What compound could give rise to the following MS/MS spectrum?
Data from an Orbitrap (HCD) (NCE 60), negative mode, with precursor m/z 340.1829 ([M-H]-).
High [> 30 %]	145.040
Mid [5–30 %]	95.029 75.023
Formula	C20H24FN3O
Smiles	CCN(CC)CCN1C(=O)c2ccccc2NC1c1cccc(F)c1
